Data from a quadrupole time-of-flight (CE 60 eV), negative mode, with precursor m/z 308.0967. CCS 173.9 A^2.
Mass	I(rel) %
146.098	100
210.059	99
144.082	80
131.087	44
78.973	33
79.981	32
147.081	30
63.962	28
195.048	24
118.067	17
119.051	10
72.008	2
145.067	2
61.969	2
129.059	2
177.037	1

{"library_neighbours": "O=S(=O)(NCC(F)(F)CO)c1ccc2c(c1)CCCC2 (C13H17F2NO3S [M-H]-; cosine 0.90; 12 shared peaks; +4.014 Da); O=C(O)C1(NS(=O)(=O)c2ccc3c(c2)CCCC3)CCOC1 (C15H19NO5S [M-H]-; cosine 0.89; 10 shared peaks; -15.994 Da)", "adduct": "[M-H]-", "candidate_formulas": "C15H19NO4S (+1.6 ppm), C16H15N5S (-2.7 ppm), C12H18ClF2N3O2 (-5.1 ppm); 42 CHNOPSFCl formulas within 10 ppm", "formula": "C15H19NO4S", "fragments": "210.059 C10H12NO2S-; 195.048 C10H11O2S-; 131.087 C10H11-; 79.981 H2NO2S-; 78.973 HNO2S-; 63.962 O2S-", "smiles": "C=CCC(NS(=O)(=O)c1ccc2c(c1)CCCC2)C(=O)O", "name": "2-(5,6,7,8-tetrahydronaphthalene-2-sulfonamido)pent-4-enoic acid"}
